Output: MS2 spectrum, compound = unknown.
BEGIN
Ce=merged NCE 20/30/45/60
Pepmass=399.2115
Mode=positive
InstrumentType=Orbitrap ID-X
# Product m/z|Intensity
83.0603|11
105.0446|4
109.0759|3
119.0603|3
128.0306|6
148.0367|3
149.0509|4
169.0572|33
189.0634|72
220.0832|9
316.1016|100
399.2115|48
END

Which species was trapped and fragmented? [M+H]+
Which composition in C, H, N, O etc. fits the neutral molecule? C18H25F3N6O
Structure, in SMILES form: c1c(C(=O)N(CCC)CCC)nn2c1NC(c1cnn(C)c1)CC2C(F)(F)F
